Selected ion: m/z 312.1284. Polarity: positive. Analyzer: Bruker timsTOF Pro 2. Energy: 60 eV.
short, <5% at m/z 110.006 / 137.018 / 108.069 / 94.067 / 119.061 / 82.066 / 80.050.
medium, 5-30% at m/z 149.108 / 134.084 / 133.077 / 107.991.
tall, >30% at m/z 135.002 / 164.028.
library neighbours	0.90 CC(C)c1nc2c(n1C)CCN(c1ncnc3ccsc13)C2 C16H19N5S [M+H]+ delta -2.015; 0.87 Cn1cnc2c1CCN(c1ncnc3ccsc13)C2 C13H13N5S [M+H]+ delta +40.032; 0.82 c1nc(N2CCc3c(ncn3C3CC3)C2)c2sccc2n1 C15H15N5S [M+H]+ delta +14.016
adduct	[M+H]+
neutral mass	311.1205
candidate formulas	C13H18FN5OS (-1.6 ppm), C16H17N5S (+2.1 ppm), C15H21NO4S (+6.4 ppm), C13H23F2NOS2 (+7.1 ppm), C18H15F2N3 (-7.3 ppm); 36 CHNOPSFCl formulas within 10 ppm
formula	C16H17N5S
fragments	164.028 C7H6N3S+; 149.108 C9H13N2+; 135.002 C6H3N2S+; 134.084 C8H10N2+; 133.077 C8H9N2+
smiles	Cn1c(C2CC2)nc2c1CCN(c1ncnc3ccsc13)C2
